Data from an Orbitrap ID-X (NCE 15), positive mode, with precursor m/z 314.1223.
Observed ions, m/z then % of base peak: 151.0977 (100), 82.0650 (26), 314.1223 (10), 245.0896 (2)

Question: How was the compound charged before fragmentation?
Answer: [M+H]+
Question: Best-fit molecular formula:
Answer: C13H14F3N5O
Question: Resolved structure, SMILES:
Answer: FC(F)(F)c1cc(OC2CN(CCn3nccn3)C2)ccn1
